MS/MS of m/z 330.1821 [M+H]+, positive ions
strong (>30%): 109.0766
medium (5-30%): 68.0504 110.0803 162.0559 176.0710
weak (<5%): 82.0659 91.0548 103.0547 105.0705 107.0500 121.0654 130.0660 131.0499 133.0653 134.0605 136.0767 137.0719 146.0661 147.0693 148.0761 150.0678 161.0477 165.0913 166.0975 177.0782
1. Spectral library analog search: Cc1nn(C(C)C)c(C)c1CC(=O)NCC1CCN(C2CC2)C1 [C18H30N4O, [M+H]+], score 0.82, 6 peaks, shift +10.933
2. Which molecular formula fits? C18H23N3O3
3. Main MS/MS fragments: 176.0710 C10H10NO2+; 162.0559 C9H8NO2+; 137.0719 C7H9N2O+; 109.0766 C6H9N2+; 68.0504 C4H6N+
4. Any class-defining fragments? 121.0654 = methoxybenzyl
5. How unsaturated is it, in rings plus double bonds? 9
6. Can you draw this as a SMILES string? COc1cc2c(cc1OC)CN(C(=O)Cc1cn(C)nc1C)CC2
7. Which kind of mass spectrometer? Bruker timsTOF Pro 2
8. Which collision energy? 60 eV
9. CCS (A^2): 179.1
